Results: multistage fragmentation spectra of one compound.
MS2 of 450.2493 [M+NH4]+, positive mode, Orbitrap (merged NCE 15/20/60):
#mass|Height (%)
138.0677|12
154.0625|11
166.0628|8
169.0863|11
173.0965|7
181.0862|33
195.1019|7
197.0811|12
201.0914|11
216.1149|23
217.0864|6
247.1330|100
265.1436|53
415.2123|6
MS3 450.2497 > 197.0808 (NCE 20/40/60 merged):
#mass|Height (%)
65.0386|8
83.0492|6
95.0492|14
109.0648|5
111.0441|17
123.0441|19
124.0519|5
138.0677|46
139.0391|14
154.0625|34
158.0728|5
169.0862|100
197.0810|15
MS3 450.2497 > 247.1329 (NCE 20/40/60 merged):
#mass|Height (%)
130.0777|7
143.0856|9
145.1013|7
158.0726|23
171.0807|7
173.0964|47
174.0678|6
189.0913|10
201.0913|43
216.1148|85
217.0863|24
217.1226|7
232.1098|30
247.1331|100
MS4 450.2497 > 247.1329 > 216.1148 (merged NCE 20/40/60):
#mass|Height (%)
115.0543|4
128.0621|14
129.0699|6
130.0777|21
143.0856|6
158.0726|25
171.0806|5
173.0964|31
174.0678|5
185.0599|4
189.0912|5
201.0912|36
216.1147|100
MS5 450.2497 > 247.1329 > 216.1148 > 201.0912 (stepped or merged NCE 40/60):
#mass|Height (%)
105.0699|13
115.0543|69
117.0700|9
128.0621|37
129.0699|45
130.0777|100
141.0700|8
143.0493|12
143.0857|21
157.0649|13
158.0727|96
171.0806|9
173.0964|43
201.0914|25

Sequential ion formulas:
C24H36NO7+ -(C14H23NO3)-> C10H13O4+
C24H36NO7+ -(C9H17NO4)-> C15H19O3+ -(CH3O)-> C14H16O2+ -(CH3)-> C13H13O2+
Question: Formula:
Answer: C24H32O7
Question: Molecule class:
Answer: Tetrahydrofuran lignans
Question: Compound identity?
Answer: (2R,3R,4R,5R)-3,4-dimethyl-2,5-bis(3,4,5-trimethoxyphenyl)oxolane
Question: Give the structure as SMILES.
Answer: COc1cc(C2OC(c3cc(OC)c(OC)c(OC)c3)C(C)C2C)cc(OC)c1OC
Question: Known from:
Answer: Virola surinamensis, Piper solmsianum, Beilschmiedia tsangii, among others
